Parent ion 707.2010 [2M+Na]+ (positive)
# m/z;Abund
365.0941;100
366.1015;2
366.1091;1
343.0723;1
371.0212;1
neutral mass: 342.1052
formula: C13H13F3N6O2
instrument: Bruker timsTOF Pro 2
collision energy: stepped 20/40/60 eV
ccs: 234.8
